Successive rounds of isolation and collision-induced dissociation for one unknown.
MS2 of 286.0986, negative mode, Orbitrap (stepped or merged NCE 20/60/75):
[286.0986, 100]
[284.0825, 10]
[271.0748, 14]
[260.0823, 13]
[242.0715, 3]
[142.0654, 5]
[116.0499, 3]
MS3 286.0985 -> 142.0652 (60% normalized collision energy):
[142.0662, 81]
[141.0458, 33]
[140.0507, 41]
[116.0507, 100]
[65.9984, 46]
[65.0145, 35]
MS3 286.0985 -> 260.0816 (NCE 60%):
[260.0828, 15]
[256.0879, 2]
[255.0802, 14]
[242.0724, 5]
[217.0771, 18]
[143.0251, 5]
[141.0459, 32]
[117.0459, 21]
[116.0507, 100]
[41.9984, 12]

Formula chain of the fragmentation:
C18H12N3O- -(C8H4N2O)-> C10H8N-
C18H12N3O- -(C2H2)-> C16H10N3O-
{"adduct": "[M-H]-", "formula": "C18H13N3O", "class": "Organoheterocyclic compounds > Indoles and derivatives", "np_class": "Alkaloids; Tryptophan alkaloids; Carboline alkaloids", "smiles": "c1cccc2[nH]c3c(c12)CCn1c-3cc2ccncc2c1=O", "name": "Parvine"}
